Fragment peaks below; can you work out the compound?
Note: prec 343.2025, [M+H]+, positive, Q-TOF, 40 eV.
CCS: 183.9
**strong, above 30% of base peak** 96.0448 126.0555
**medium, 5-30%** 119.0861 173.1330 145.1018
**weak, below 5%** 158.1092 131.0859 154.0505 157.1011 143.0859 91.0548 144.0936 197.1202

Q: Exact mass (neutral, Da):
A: 342.1943
Q: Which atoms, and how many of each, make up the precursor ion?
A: C20H27N2O3+
Q: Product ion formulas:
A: 173.1330 C13H17+, 158.1092 C12H14+, 145.1018 C11H13+, 126.0555 C6H8NO2+, 119.0861 C9H11+, 96.0448 C5H6NO+
Q: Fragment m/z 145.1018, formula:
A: C11H13+
Q: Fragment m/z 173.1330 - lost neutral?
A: C7H10N2O3
Q: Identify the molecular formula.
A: C20H26N2O3
Q: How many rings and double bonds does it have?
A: 9
Q: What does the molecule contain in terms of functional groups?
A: amide; benzene ring; piperidine
Q: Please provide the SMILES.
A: C1CCC(c2cccc(C)c2C)N(C(=O)COCc2cc(C)on2)C1
